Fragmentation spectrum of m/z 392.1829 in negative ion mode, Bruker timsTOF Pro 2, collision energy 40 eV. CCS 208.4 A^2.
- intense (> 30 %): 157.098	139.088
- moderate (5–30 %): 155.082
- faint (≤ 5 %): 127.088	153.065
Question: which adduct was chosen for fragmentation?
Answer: [M+HCOO]-
Question: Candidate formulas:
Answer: C18H25N3O4 (+0.5 ppm), C21H24F3N (-4.0 ppm), C19H26FN3S (+4.5 ppm), C18H26ClN5 (-8.6 ppm), C13H23F2N7O2 (-9.9 ppm); 35 CHNOPSFCl formulas within 10 ppm
Question: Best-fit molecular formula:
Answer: C18H25N3O4
Question: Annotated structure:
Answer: CNC(=O)CC1CN(C(=O)NCc2ccc3c(c2)CCOC3)CC1O
